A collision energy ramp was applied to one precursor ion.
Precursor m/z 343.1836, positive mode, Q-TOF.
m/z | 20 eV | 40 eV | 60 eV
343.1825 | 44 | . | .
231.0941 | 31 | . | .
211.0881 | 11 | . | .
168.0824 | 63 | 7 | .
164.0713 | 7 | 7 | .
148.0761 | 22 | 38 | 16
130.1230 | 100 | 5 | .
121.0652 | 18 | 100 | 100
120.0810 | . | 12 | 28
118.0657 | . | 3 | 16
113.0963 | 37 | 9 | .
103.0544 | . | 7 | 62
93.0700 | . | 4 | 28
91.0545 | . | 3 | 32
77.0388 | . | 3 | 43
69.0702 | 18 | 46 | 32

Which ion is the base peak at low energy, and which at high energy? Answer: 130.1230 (C7H16NO+) and 121.0652 (C8H9O+), respectively.
Ionized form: [M+H]+
Formula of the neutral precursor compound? C17H24F2N2O3
Which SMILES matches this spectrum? CC1CC(NC(=O)NCCc2ccccc2OC(F)F)CC(C)O1
